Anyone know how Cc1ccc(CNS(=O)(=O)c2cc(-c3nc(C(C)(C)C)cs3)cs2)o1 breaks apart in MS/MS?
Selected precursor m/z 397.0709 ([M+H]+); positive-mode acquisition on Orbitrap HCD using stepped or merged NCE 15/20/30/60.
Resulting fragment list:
-----
95.0490/8 [C6H7O+]
181.0015/3
208.0250/16 [C10H10NS2+]
222.0407/10 [C11H12NS2+]
223.0486/6
224.0562/9 [C11H14NS2+]
272.9823/2
286.9978/10 [C10H11N2O2S3+]
288.0057/19 [C10H12N2O2S3+]
303.0292/54 [C11H15N2O2S3+]
315.0290/3 [C12H15N2O2S3+]
397.0705/100 [C17H21N2O3S3+]
-----
